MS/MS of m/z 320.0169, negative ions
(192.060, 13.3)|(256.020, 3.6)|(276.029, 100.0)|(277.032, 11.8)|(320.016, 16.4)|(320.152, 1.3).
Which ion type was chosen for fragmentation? [M-H]-. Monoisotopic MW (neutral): 321.0238. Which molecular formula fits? C12H13ClFNO4S. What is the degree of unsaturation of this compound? 6. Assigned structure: c1ccc(F)c(S(=O)(=O)N2CC(C)C(C(=O)O)C2)c1Cl. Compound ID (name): rac-(3R,4R)-1-(2-chloro-6-fluorobenzenesulfonyl)-4-methylpyrrolidine-3-carboxylic acid. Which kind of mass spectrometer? Bruker timsTOF Pro 2. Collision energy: 20 eV. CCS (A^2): 170.2.
